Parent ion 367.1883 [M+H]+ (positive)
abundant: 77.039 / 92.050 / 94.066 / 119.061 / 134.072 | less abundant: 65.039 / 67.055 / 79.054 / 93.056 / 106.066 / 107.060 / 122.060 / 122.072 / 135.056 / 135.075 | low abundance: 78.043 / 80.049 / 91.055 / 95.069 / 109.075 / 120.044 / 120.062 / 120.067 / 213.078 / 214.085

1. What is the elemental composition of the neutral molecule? C19H22N6O2
2. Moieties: pyridine
3. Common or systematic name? 6-[3-(4-methylpyridin-2-yl)-1,2,4-oxadiazol-5-yl]-1-(oxan-4-yl)-4,5,6,7-tetrahydro-1H-1,2,3-benzotriazole
4. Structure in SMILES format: Cc1ccnc(-c2noc(C3CCc4nnn(C5CCOCC5)c4C3)n2)c1
5. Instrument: Bruker timsTOF Pro 2
6. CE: 60 eV
7. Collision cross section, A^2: 188.7
